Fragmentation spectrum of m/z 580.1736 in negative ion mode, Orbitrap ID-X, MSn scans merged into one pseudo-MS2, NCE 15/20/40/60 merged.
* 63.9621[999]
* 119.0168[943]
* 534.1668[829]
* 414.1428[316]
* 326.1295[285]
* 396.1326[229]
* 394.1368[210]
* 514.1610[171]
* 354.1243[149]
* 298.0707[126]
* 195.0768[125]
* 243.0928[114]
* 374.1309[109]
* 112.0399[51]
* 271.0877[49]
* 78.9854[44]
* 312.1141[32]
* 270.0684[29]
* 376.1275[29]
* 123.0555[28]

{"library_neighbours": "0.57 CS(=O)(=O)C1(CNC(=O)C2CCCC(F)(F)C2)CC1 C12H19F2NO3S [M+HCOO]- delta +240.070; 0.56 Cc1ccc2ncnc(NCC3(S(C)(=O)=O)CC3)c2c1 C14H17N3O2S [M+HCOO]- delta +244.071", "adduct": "[M+HCOO]-", "formula": "C23H29F4N3O5S", "smiles": "FC(F)(F)C(NC(CS(=O)(=O)CC1CC1)C(=O)NC(CC)C(=O)C(=O)NC1CC1)c1ccc(F)cc1"}
